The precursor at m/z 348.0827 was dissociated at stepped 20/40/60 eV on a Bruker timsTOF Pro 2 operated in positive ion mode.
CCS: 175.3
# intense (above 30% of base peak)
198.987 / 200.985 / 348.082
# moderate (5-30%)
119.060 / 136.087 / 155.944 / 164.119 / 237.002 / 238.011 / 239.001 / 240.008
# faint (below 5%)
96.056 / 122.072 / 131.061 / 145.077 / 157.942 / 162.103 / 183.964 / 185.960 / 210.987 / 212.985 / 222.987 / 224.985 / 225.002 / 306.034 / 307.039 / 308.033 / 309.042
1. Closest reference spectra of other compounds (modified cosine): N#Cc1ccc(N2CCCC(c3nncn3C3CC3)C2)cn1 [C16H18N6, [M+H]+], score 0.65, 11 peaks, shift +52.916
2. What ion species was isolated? [M+H]+
3. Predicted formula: C15H18BrN5
4. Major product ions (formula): 238.011 C10H11BrN2+, 198.987 C7H8BrN2+, 136.087 C7H10N3+
5. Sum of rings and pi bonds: 9
6. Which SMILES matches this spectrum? c1ncc(N2CCCC(c3nncn3C3CC3)C2)cc1Br
